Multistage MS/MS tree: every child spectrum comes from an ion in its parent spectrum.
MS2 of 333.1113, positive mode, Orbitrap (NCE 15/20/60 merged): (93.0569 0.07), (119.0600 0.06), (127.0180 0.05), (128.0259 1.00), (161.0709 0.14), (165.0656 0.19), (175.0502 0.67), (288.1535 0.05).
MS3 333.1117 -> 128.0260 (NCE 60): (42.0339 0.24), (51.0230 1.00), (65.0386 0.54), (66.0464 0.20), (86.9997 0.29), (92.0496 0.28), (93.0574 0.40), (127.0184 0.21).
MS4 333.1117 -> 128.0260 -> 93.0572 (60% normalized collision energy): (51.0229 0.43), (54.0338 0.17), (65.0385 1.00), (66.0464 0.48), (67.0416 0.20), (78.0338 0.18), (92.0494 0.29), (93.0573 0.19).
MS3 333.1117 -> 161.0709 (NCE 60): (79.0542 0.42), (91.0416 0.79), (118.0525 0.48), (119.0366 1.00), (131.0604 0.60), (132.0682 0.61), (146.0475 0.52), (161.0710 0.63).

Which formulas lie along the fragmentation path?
C16H18ClN4O2+ -(C10H11N3O2)-> C6H7ClN+ -(Cl)-> C6H7N+
Which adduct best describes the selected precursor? [M+H]+
Give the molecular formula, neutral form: C16H17ClN4O2
Structure, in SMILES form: CN(Cc1cc(Cl)cn1C)C(=O)c1ccc2[nH]c(=O)n(C)c2c1
